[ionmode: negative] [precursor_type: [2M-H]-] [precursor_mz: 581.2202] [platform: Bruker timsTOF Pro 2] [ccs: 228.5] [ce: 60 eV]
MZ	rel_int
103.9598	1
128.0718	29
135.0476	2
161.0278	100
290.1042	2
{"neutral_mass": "291.1140", "formula": "C12H21NO5S", "fragments": "161.0278 C6H9O3S-; 128.0718 C6H10NO2-", "smiles": "CC(C)CS(=O)(=O)CC(=O)N1CCCC(C(=O)O)C1"}
